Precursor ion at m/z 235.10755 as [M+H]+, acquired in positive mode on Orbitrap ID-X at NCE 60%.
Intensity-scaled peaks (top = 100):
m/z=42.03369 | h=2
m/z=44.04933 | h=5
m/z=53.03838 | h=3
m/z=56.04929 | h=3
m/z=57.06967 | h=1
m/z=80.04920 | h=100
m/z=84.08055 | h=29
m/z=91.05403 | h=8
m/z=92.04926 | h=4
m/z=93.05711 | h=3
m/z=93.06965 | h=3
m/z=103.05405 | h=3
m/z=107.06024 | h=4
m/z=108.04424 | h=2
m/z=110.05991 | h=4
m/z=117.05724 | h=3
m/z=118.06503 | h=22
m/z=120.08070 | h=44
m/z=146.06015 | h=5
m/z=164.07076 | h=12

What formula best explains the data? C12H14N2O3. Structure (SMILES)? CCN1C(=O)CC(C(=O)O)C1c1cccnc1.
